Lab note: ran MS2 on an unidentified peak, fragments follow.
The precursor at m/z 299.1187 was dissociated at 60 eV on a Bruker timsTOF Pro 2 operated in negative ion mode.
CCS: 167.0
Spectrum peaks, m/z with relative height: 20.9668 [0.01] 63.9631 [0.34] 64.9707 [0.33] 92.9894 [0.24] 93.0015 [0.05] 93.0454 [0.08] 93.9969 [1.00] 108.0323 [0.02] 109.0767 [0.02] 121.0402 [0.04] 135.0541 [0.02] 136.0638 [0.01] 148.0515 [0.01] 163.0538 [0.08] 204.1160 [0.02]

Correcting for [M-H]-, the parent compound comes out at 299.1187 + 1.0073 = 300.1260 Da.
Q: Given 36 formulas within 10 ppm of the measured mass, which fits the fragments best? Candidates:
C12H20N4O3S +1.2 ppm, 99%
C9H21FN4O4S -2.6 ppm, 93%
C11H25ClN2O3S -4.9 ppm, 91%
Most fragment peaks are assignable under C12H20N4O3S, so it is kept (+1.2 ppm, RDBE 5).
Taking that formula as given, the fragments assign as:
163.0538 C5H11N2O2S-, loss of C7H8N2O
93.9969 CH4NO2S-, loss of C11H15N3O
93.0454 C5H5N2-, loss of C7H14N2O3S
93.0015 C2H5O2S-, loss of C10H14N4O
92.9894 CH3NO2S-, loss of C11H16N3O
64.9707 HO2S-, loss of C12H18N4O
63.9631 O2S-, loss of C12H19N4O
Matched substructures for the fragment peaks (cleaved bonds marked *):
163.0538 *N1CCC(S(=O)(=O)NC)C1
93.9969 *S(=O)(=O)NC
92.9894 *S(=O)(=O)NC
Best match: O=S(=O)(NC)C1CCN(C(=O)c2cn[nH]c2C(C)C)C1 [C12H20N4O3S]
